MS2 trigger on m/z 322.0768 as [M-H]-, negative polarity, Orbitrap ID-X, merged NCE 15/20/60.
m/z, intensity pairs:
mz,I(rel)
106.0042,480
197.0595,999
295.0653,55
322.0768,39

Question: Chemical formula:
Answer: C18H14ClN3O
Question: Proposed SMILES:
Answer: c1ccc(CNc2oc(Cc3ccccc3)nc2C#N)c(Cl)c1
